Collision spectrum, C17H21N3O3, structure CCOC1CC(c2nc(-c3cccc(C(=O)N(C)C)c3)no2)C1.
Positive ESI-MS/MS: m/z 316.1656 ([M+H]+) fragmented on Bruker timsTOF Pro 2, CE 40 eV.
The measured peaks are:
**dominant (30-100%)** 72.044 [C3H6NO+] 145.040 [C8H5N2O+] 190.098 [C10H12N3O+] 199.051 [C11H7N2O2+] 271.108 [C15H15N2O3+]
**intermediate (5-30%)** 71.049 [C4H7O+] 81.034 [C5H5O+] 99.044 117.045 [C7H5N2+] 146.024 148.076 [C9H10NO+] 171.056 [C10H7N2O+] 191.093 244.108 [C13H14N3O2+]
**minor (0-5%)** 90.034 116.049 [C8H6N+] 143.061 [C9H7N2+] 169.076 [C11H9N2+] 216.077 [C11H10N3O2+] 225.066 [C13H9N2O2+]
CCS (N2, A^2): 187.6
